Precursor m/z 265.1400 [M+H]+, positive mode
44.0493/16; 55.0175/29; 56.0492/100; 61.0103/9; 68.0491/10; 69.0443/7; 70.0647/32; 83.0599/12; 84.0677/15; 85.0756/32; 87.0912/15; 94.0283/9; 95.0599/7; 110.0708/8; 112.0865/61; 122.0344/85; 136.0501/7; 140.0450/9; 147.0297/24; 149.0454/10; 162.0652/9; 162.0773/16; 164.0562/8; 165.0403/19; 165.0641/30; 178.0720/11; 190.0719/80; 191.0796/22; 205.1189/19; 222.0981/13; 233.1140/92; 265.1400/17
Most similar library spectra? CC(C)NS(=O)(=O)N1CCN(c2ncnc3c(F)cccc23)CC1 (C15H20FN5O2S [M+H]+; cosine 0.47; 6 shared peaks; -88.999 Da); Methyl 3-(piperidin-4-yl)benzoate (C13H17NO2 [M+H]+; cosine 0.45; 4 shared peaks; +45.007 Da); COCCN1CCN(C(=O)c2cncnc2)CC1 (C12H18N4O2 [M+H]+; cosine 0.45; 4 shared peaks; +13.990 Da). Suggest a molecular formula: C11H16N6O2. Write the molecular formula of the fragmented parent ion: C11H17N6O2+. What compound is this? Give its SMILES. COCc1cc(=O)n2[nH]c(N3CCNCC3)nc2n1. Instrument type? Orbitrap ID-X. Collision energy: 45% (normalized).
